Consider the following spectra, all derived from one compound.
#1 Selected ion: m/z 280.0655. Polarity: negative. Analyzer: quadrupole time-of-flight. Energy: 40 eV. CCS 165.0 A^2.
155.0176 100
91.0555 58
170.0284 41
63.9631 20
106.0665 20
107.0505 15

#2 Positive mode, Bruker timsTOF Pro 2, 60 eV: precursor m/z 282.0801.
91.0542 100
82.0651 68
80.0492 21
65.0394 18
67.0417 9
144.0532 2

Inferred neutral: 281.0728 from 280.0655 as [M-H]-; 281.0728 from 282.0801 as [M+H]+
{"formula": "C13H15NO4S", "fragments": "from the [M+H]+ precursor, 91.0542 C7H7+; 82.0651 C5H8N+; 80.0492 C5H6N+; 65.0394 C5H5+", "smiles": "C#CCCC(NS(=O)(=O)c1ccc(C)cc1)C(=O)O"}
